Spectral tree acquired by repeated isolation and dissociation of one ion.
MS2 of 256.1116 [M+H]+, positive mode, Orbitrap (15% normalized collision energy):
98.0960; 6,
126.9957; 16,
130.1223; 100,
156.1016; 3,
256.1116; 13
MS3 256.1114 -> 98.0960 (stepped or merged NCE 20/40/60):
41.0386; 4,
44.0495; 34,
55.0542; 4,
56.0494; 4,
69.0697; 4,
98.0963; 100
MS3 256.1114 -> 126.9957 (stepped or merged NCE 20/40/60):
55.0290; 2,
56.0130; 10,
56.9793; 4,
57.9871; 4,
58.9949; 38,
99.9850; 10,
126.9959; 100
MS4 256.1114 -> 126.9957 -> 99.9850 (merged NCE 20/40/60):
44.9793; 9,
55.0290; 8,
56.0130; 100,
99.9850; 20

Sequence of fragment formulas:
C11H18N3O2S+ -(C5H6N2O2S)-> C6H12N+
C11H18N3O2S+ -(C7H15NO)-> C4H3N2OS+ -(CHN)-> C3H2NOS+
Molecular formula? C11H17N3O2S. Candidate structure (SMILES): COC1CCCN(C(=O)Nc2nccs2)CC1.
